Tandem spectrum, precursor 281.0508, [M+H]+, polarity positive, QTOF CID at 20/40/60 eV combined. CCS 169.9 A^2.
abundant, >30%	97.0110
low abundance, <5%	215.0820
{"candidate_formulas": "C13H13ClN2OS (-0.7 ppm), C7H12ClF3N2O4 (-0.9 ppm), C7H15ClF2N2O3S (-8.8 ppm); 50 CHNOPSFCl formulas within 10 ppm", "formula": "C13H13ClN2OS", "fragments": "97.0110 C5H5S+", "smiles": "O=C(CNCc1cccs1)Nc1cccc(Cl)c1", "name": "N-(3-chlorophenyl)-2-{[(thiophen-2-yl)methyl]amino}acetamide"}
